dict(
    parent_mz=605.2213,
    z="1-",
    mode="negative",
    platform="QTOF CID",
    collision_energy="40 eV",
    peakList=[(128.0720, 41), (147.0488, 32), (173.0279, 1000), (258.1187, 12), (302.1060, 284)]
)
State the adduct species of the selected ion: [2M-H]-
Give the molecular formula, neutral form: C13H21NO5S
Major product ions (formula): 302.1060 C13H20NO5S-; 173.0279 C7H9O3S-; 147.0488 C6H11O2S-; 128.0720 C6H10NO2-
Determine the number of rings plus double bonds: 4
Substructure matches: carboxylic acid; amide; sulfone; pyrrolidine
Annotation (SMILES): C(=O)(O)CC1CCCN1C(=O)CS(=O)(=O)C1CCCC1
Proposed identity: 2-{1-[2-(cyclopentanesulfonyl)acetyl]pyrrolidin-2-yl}acetic acid
